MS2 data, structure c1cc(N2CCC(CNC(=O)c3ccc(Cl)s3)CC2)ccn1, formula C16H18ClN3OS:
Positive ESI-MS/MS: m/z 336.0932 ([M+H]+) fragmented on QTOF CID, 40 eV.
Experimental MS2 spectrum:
107.061 , 9 C6H7N2+
108.069 , 17 C6H8N2+
120.068 , 5 C7H8N2+
121.076 , 5 C7H9N2+
144.952 , 100 C5H2ClOS+
161.108 , 6 C10H13N2+
175.124 , 21 C11H15N2+
336.094 , 100 C16H19ClN3OS+
CCS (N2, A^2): 183.8
